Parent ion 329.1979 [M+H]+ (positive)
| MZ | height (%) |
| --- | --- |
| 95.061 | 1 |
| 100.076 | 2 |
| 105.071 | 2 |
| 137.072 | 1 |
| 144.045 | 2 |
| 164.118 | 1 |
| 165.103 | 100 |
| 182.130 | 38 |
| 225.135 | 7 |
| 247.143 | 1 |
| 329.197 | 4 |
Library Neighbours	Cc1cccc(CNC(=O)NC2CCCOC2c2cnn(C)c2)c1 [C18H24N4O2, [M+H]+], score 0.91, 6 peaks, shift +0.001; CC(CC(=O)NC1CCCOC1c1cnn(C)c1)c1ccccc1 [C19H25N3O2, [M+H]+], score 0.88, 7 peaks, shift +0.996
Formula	C18H24N4O2
Fragments	225.135 C10H17N4O2+; 182.130 C9H16N3O+; 165.103 C9H13N2O+
Smiles	CC(NC(=O)NC1CCCOC1c1cnn(C)c1)c1ccccc1
Instrument	Bruker timsTOF Pro 2
Collision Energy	20 eV
Ccs	179.9
